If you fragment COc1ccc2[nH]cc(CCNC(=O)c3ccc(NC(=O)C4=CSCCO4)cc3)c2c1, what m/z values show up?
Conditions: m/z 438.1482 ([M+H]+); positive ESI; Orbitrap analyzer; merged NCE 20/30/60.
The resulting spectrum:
strong (>30%): 248.038
medium (5-30%): 120.044 121.028 129.000 146.024 174.091 220.006
weak (<5%): 44.979 137.006 159.068 164.016 192.011 438.148
